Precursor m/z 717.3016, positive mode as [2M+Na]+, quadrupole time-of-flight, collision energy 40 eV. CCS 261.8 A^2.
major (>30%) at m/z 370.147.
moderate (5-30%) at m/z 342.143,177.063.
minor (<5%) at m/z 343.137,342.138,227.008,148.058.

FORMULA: C14H20F3N5O2
SMILES: CN(C)C(=O)Cn1cc(C(=O)N2CCCCCC2C(F)(F)F)nn1
